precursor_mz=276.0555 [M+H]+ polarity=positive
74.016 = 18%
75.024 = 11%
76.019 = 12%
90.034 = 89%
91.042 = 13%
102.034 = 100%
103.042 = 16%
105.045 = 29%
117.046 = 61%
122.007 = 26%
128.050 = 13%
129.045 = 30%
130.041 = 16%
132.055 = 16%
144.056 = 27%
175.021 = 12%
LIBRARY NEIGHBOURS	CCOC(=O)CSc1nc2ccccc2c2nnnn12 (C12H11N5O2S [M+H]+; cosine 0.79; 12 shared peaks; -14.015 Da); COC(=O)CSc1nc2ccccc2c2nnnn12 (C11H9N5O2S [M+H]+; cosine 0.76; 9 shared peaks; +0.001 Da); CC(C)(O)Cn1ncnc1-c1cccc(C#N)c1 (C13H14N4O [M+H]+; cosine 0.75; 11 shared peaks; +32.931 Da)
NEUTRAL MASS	275.0477
CANDIDATE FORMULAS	C6H12F3N5S2 (-1.4 ppm), C11H9N5O2S (+1.9 ppm), C8H10FN5O3S (-2.2 ppm), C10H11ClF5N (-6.5 ppm), C8H15F2NO3S2 (+7.6 ppm); 35 CHNOPSFCl formulas within 10 ppm
FORMULA	C11H9N5O2S
PRECURSOR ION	C11H10N5O2S+
SMILES	O=C(O)CCSc1nc2ccccc2c2nnnn12
INSTRUMENT	Bruker timsTOF Pro 2
COLLISION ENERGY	60 eV
CCS	156.9
